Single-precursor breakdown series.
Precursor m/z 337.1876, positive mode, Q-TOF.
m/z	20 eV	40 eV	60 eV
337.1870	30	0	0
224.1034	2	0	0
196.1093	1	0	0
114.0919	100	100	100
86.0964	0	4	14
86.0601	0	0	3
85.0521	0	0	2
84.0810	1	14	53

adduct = [M+H]+
fragments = 114.0919 C6H12NO+, 86.0964 C5H12N+, 84.0810 C5H10N+
formula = C16H24N4O4
smiles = CCN1CCOCC1C(=O)N1CC(OCc2nc(C3CC3)no2)C1
